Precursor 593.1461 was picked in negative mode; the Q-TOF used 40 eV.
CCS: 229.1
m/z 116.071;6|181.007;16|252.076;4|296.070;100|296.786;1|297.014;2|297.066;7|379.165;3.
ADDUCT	[2M-H]-
NEUTRAL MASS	297.0768
FORMULA	C14H16ClNO4
SMILES	C(=O)(NC(C(=O)O)C(C)C)C1Cc2cc(Cl)ccc2O1
